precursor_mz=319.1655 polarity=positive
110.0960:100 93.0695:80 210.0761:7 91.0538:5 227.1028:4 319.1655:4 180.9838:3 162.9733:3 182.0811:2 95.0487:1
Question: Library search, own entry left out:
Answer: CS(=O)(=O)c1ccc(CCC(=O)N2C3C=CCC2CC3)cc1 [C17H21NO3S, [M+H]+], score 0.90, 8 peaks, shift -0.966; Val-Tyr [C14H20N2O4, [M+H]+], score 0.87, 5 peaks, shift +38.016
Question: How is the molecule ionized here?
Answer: [M+H]+
Question: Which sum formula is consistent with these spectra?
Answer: C17H22N2O4
Question: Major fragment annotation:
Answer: 227.1028 C10H15N2O4+; 210.0761 C10H12NO4+; 110.0960 C7H12N+; 93.0695 C7H9+; 91.0538 C7H7+
Question: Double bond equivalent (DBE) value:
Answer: 8
Question: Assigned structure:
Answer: COc1cc(NC(=O)N2C3C=CCC2CC3)cc(OC)c1OC
Question: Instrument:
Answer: Orbitrap ID-X
Question: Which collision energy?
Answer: NCE 30%
